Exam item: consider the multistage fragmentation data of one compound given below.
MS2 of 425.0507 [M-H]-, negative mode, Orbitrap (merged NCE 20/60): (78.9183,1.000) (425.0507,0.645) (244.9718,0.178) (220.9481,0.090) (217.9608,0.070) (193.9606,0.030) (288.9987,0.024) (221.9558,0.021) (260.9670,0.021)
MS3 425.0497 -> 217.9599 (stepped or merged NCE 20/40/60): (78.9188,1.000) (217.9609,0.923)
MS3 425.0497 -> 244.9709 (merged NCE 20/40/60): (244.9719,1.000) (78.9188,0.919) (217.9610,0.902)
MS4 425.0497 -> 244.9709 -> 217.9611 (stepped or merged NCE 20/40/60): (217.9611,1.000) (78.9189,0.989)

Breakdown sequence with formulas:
C21H18BrN2O3- -(C11H13NO3)-> C10H5BrN-
C21H18BrN2O3- -(C10H12O3)-> C11H6BrN2- -(CHN)-> C10H5BrN-
What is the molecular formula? C21H19BrN2O3. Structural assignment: O=C(c1c[nH]c2ccc(Br)cc12)C1CCCN1C(=O)OCc1ccccc1.
